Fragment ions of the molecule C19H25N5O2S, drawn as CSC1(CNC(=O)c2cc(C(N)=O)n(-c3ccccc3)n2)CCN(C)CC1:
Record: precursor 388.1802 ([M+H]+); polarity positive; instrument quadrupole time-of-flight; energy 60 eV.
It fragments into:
strong (>30%): 214.062 171.056
medium (5-30%): 116.050 110.097 115.058 143.061 142.053 196.051
weak (<5%): 94.066 108.081 95.073 81.071 82.066 77.039 213.078
